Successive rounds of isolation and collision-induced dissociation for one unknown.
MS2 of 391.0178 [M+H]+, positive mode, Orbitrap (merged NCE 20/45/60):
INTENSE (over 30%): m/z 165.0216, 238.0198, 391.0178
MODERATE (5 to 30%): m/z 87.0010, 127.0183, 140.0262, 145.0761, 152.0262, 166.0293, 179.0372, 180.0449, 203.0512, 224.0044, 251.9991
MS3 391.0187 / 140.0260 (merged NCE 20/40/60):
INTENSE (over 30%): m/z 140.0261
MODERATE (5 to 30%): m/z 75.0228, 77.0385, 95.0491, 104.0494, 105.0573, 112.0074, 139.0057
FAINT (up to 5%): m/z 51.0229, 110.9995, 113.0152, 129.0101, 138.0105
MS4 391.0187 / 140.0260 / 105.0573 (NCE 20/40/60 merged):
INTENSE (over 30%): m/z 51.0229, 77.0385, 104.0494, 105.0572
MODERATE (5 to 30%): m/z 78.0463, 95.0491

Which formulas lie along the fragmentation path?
C17H13Cl2N4OS+, minus C10H6ClN3OS gives C7H7ClN+, minus Cl gives C7H7N+
Question: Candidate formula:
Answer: C17H12Cl2N4OS
Question: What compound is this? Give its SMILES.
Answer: O=C1CN2NC(=S)N(c3ccc(Cl)cc3)C2=CN1c1ccc(Cl)cc1
